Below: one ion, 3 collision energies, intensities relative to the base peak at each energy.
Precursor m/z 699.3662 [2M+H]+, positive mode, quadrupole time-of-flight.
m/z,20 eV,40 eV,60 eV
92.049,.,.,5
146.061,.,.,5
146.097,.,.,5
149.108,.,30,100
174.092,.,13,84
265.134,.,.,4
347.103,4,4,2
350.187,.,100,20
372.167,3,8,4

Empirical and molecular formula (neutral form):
C21H23N3O2
Annotation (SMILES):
CCOc1cccc2[nH]cc(CC(=O)N(Cc3cccnc3)C3CC3)c12
